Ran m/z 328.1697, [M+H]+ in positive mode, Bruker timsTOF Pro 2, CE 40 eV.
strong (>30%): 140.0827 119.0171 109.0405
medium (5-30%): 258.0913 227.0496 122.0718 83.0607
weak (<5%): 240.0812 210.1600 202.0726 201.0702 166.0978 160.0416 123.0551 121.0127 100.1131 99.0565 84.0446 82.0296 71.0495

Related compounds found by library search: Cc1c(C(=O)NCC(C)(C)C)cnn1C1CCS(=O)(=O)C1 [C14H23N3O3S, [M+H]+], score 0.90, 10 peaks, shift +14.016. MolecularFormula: C15H25N3O3S. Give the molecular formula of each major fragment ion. 258.0913 C10H16N3O3S+, 240.0812 C10H14N3O2S+, 227.0496 C9H11N2O3S+, 140.0827 C6H10N3O+, 122.0718 C6H8N3+, 119.0171 C4H7O2S+, 109.0405 C5H5N2O+, 83.0607 C4H7N2+. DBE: 5. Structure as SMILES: CCC(CC)N(C)C(=O)c1cnn(C2CCS(=O)(=O)C2)c1C.
